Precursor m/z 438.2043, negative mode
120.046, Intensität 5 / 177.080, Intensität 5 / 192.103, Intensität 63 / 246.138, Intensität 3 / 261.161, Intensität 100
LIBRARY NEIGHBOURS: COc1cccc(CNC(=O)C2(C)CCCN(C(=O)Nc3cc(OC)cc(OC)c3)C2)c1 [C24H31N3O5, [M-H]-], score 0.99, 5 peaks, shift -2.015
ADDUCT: [M-H]-
CANDIDATE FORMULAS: C24H35ClFNOS (+0.9 ppm), C24H29N3O5 (+1.9 ppm), C20H35ClFNO6 (-4.8 ppm); 61 CHNOPSFCl formulas within 5 ppm
FORMULA: C24H29N3O5
SMILES: COc1cccc(CNC(=O)C2(C)CCCN(C(=O)Nc3ccc4c(c3)OCCO4)C2)c1
NAME: N1-(2,3-DIHYDRO-1,4-BENZODIOXIN-6-YL)-N3-[(3-METHOXYPHENYL)METHYL]-3-METHYLPIPERIDINE-1,3-DICARBOXAMIDE
INSTRUMENT: Orbitrap ID-X
COLLISION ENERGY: NCE 60%
